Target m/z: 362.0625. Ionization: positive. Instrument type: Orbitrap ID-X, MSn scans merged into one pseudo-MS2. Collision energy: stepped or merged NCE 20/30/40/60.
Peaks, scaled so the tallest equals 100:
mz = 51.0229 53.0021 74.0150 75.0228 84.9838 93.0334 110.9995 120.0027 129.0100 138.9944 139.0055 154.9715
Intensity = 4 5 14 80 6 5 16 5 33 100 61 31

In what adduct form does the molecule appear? [M+H]+. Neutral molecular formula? C18H16ClNO3S. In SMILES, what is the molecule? O=C(Oc1ccccc1C(=S)N1CCOCC1)c1ccc(Cl)cc1.
